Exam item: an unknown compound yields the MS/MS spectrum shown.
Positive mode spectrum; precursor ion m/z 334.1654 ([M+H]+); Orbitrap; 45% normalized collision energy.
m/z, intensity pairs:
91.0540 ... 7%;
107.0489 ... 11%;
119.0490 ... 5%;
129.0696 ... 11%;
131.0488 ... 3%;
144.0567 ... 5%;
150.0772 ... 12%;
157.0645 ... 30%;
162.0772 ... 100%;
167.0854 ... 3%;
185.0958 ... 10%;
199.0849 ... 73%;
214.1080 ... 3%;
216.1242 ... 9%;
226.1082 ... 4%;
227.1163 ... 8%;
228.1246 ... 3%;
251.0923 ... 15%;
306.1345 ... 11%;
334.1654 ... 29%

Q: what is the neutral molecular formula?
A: C19H19N5O
Q: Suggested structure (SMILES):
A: Cn1ncc2c(N3CCCC4(C=Cc5ccccc5O4)C3)ncnc21
